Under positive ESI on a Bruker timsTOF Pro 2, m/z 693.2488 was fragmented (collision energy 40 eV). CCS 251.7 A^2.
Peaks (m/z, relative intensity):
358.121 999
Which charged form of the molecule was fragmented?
[2M+Na]+
MolecularFormula:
C16H21N3O3S
SMILES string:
C(Cn1ccc(NC(=O)Cc2cc(C)ccc2C)n1)S(C)(=O)=O
Identify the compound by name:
2-(2,5-dimethylphenyl)-N-[1-(2-methanesulfonylethyl)-1H-pyrazol-3-yl]acetamide
